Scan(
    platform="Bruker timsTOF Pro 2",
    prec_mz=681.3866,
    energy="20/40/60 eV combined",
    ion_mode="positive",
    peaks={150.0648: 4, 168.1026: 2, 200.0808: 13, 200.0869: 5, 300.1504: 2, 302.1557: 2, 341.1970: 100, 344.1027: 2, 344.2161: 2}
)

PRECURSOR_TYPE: [2M+H]+
Identify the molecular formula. C19H24N4O2
Label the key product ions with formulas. 341.1970 C19H25N4O2+, 200.0808 C11H10N3O+
What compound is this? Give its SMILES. OC1C2CCCC1CN(C(=O)NCc1cccc(-n3ccnc3)c1)C2
